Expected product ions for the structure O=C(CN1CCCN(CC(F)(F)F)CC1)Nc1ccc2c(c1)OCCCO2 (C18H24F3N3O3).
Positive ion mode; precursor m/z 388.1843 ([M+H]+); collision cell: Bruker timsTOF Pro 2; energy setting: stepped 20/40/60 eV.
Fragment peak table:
[{70.0659, 26}, {82.0657, 54}, {84.0813, 58}, {96.0812, 33}, {110.0217, 120}, {112.0373, 21}, {126.0530, 49}, {140.0686, 39}, {150.0532, 27}, {152.0686, 141}, {164.0686, 67}, {167.0799, 25}, {178.0866, 50}, {195.1108, 845}, {388.1851, 1000}]
Collision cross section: 192.2
